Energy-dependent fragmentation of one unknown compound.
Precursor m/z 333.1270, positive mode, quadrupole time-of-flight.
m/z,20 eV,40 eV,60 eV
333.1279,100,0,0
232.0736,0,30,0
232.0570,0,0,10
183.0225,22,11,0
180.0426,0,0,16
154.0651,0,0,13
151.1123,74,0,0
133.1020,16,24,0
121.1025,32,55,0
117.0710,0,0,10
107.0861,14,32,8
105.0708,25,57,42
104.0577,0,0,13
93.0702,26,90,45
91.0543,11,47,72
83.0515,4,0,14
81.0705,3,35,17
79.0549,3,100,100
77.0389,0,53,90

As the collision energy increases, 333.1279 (C17H21N2O3S+) gives way to 79.0549 (C6H7+) as the dominant ion.
adduct	[M+H-H2O]+
fragments	183.0225 C7H7N2O2S+; 151.1123 C10H15O+; 133.1020 C10H13+; 121.1025 C9H13+; 117.0710 C9H9+; 107.0861 C8H11+; 105.0708 C8H9+; 93.0702 C7H9+
formula	C17H22N2O4S
smiles	C(#N)c1ccccc1S(=O)(=O)N1CCCC1C1COCCC1(C)O
name	2-{[2-(4-hydroxy-4-methyloxan-3-yl)pyrrolidin-1-yl]sulfonyl}benzonitrile
